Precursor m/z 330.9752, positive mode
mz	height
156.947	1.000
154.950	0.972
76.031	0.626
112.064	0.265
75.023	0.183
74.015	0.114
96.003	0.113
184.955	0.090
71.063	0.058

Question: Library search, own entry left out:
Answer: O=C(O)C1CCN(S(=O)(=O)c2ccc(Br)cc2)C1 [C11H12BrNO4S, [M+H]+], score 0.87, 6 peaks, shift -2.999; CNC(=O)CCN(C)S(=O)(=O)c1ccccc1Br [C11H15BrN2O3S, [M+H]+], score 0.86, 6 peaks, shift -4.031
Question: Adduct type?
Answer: [M+H]+
Question: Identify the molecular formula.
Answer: C11H11BrN2O3S
Question: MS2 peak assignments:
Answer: 154.950 C6H4Br+, 112.064 C5H8N2O+, 76.031 C6H4+, 75.023 C6H3+, 74.015 C6H2+
Question: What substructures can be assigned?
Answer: sulfone, benzene ring, aryl bromide
Question: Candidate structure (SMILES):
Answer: CCc1noc(CS(=O)(=O)c2ccc(Br)cc2)n1
Question: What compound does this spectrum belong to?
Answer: 5-[(4-bromobenzenesulfonyl)methyl]-3-ethyl-1,2,4-oxadiazole
Question: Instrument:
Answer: Bruker timsTOF Pro 2
Question: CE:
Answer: 60 eV
Question: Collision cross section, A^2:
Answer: 164.1
